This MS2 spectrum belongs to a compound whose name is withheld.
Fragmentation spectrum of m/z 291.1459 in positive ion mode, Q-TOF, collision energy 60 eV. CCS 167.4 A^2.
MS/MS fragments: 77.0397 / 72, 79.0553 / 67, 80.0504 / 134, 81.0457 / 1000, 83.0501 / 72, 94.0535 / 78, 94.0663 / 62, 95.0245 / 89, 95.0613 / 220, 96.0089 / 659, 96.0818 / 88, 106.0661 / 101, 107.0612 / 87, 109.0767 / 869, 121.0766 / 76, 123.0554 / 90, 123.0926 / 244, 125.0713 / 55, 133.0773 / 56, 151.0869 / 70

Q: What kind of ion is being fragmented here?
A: [M+H]+
Q: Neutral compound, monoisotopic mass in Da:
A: 290.1379
Q: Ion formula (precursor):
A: C14H19N4O3+
Q: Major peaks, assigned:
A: 123.0926 C7H11N2+; 109.0767 C6H9N2+; 96.0089 C4H2NO2+; 95.0613 C5H7N2+; 81.0457 C4H5N2+
Q: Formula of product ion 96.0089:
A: C4H2NO2+
Q: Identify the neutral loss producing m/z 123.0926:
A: C7H8N2O3
Q: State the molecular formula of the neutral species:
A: C14H18N4O3
Q: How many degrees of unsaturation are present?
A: 8
Q: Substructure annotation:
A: amide, pyrazole
Q: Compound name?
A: N-[(2R,3S)-2-(1-ethyl-1H-pyrazol-4-yl)oxan-3-yl]-1,2-oxazole-3-carboxamide
Q: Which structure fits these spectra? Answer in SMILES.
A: CCn1cc(C2OCCCC2NC(=O)c2ccon2)cn1
